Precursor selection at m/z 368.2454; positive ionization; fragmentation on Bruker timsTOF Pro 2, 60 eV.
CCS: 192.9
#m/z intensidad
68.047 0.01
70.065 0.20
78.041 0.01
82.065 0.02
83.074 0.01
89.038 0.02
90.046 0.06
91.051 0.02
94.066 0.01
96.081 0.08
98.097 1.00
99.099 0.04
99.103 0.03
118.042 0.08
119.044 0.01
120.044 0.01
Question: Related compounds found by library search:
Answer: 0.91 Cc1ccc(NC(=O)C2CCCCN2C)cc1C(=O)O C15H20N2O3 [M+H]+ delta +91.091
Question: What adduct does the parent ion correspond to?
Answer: [M+H]+
Question: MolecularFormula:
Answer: C21H29N5O
Question: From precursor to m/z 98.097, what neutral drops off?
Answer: C15H18N4O
Question: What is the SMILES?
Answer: C1CCN(C)CC1N1CCN(C(=O)c2ccc(Cn3ccnc3)cc2)CC1
